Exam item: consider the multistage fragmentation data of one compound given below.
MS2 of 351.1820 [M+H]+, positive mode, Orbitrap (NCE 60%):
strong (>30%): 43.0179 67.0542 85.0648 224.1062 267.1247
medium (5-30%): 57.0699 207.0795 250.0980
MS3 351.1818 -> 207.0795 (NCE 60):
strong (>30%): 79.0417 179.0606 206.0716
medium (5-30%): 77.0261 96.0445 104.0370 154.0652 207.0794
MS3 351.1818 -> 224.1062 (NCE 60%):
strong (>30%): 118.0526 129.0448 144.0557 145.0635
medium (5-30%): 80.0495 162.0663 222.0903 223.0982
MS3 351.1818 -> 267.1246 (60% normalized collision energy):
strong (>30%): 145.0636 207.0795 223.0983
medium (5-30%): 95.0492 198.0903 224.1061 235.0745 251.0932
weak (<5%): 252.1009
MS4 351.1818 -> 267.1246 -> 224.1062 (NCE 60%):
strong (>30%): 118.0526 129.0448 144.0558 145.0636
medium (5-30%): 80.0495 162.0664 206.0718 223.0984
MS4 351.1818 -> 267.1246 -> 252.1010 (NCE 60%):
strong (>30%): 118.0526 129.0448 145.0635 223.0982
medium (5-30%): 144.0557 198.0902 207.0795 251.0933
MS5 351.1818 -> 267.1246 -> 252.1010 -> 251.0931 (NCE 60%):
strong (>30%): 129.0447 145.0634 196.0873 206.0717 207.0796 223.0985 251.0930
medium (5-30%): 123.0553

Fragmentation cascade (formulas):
C20H23N4O2+ -(C5H8O)-> C15H15N4O+ -(CH3)-> C14H12N4O+ -(H)-> C14H11N4O+
{"formula": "C20H22N4O2", "smiles": "COc1cccc(Nc2nc(NCC3CCCO3)c3ccccc3n2)c1"}
